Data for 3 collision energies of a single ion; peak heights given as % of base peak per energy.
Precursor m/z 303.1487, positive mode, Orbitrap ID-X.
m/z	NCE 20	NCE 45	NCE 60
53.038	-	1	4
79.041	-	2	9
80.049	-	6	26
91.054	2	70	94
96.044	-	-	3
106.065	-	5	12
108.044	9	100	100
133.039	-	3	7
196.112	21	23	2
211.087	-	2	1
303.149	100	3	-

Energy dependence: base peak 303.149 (C20H19N2O+) at low CE -> 108.044 (C6H6NO+) at high CE.
ADDUCT	[M+H]+
FRAGMENTS	196.112 C14H14N+, 108.044 C6H6NO+, 106.065 C7H8N+, 91.054 C7H7+, 80.049 C5H6N+
FORMULA	C20H18N2O
SMILES	O=C(c1cccnc1)N(Cc1ccccc1)Cc1ccccc1
